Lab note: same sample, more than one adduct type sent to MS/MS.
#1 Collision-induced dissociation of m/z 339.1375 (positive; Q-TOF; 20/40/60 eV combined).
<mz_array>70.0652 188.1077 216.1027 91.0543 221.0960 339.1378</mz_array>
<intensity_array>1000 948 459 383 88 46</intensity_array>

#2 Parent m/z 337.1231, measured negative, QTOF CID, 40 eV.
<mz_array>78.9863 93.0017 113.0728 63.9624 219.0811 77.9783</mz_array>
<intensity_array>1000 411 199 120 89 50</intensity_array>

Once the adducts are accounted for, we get 338.1302 from 339.1375 as [M+H]+, 338.1304 from 337.1231 as [M-H]-.
What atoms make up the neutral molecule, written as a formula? C16H22N2O4S
Peak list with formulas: from the [M+H]+ precursor, 216.1027 C13H14NO2+, 188.1077 C12H14NO+, 91.0543 C7H7+, 70.0652 C4H8N+
Which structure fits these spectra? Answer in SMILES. CS(=O)(=O)CCNC(=O)C1CCCN1C(=O)Cc1ccccc1
